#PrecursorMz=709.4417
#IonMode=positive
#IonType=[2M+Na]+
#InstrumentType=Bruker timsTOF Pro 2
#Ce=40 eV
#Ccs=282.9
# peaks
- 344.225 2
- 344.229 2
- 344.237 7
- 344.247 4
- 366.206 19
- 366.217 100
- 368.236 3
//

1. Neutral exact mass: 343.2260
2. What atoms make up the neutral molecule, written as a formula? C20H29N3O2
3. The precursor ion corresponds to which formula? C40H58N6NaO4+
